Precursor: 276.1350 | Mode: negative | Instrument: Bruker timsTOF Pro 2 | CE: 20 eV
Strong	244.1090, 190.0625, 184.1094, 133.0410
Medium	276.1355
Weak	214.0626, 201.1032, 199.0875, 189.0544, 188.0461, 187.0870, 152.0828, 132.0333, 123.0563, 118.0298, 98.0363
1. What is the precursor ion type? [M-H]-
2. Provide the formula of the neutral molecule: C14H19N3O3
3. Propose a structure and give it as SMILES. CCC(COC)NCc1nc(-c2cccc(O)c2)no1
